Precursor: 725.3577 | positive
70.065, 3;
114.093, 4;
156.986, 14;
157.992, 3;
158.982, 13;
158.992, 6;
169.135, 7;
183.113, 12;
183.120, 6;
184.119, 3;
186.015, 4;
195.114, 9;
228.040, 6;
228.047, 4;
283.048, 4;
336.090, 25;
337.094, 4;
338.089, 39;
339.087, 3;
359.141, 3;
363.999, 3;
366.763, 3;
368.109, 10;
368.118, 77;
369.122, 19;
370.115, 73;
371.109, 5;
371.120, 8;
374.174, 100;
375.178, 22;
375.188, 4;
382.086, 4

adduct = [2M+Na]+
formula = C19H26FNO4
fragments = 374.174 C19H26FNNaO4+, 114.093 C6H12NO+
smiles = CCOC1CC(NC(=O)COc2cc(C)ccc2F)C12CCOCC2
instrument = Bruker timsTOF Pro 2
collision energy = 20/40/60 eV combined
ccs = 259.9
